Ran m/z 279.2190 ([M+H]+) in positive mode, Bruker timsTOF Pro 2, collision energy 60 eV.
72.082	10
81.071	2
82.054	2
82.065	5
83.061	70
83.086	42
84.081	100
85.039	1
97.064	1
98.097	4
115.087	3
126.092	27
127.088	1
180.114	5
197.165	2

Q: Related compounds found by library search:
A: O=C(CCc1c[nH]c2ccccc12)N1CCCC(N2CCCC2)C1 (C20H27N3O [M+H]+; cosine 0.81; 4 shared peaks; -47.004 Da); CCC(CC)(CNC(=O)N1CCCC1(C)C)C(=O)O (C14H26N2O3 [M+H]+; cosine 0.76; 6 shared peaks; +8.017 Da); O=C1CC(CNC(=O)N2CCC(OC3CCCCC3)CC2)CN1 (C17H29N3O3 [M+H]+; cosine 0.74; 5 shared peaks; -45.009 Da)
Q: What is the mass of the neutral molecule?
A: 278.2107
Q: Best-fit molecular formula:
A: C15H26N4O
Q: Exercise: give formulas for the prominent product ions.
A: 84.081 C5H10N+, 83.086 C6H11+, 83.061 C4H7N2+
Q: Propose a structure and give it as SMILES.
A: Cc1nccn1CC(C)CNC(=O)N1CCCC1(C)C
